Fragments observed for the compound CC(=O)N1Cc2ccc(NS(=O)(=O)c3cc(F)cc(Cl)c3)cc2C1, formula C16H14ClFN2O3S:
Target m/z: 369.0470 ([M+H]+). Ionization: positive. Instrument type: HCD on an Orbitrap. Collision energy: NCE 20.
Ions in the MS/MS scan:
369.0467 100.0
176.0946 29.9
327.0350 4.5
175.0869 2.3
298.0092 2.1
